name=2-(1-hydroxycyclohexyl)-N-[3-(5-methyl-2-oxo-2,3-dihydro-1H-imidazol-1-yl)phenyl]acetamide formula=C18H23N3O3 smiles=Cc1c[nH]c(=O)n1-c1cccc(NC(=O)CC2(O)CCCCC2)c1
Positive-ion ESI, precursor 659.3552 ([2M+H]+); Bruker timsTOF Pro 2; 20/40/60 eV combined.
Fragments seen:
MAJOR (>30%): 312.171 [C18H22N3O2+]
MODERATE (5-30%): 190.098 [C10H12N3O+],216.077 [C11H10N3O2+],294.161 [C18H20N3O+],330.182 [C18H24N3O3+],659.355
MINOR (<5%): 200.083 [C11H10N3O+],214.098 [C12H12N3O+],232.108 [C12H14N3O2+],270.160 [C16H20N3O+]
Ion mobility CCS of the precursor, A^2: 268.8
